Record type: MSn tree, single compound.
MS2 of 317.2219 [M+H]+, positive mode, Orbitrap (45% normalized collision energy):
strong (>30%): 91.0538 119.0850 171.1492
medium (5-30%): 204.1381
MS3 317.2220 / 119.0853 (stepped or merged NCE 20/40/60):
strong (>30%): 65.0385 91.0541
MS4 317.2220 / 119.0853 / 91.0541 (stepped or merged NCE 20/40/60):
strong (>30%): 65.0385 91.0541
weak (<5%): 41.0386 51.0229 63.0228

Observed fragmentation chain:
C19H29N2O2+, minus C10H18N2O2 gives C9H11+, minus C2H4 gives C7H7+
1. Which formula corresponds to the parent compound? C19H28N2O2
2. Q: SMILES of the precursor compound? CCC(C(=O)N1CCCN(C2CCOC2)CC1)c1ccccc1
3. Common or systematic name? 1-[4-(oxolan-3-yl)-1,4-diazepan-1-yl]-2-phenylbutan-1-one
